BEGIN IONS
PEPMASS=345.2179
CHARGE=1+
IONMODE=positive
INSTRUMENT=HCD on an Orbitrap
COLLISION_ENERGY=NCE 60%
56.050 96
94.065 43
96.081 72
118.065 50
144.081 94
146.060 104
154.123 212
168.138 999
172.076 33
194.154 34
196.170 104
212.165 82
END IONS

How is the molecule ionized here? [M+H]+. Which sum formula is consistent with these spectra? C20H28N2O3. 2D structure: OC(COc1ccc2cc[nH]c2c1)CN1CCC2(CCOCC2)CC1.
